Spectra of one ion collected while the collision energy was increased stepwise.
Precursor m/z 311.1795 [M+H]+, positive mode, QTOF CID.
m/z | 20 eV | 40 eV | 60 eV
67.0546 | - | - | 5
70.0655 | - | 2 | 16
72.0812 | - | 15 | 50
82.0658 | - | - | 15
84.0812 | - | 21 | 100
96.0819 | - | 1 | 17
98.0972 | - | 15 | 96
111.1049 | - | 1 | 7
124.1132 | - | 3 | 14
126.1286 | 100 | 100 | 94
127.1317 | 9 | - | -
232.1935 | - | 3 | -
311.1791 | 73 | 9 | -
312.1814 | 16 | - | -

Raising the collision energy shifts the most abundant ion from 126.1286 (C8H16N+) to 84.0812 (C5H10N+).
Question: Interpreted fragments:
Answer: 126.1286 C8H16N+, 124.1132 C8H14N+, 98.0972 C6H12N+, 96.0819 C6H10N+, 84.0812 C5H10N+, 82.0658 C5H8N+, 72.0812 C4H10N+, 70.0655 C4H8N+
Question: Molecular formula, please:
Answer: C16H26N2O2S
Question: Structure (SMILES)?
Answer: CCCN1CCC(Nc2ccc(C)c(S(C)(=O)=O)c2)CC1
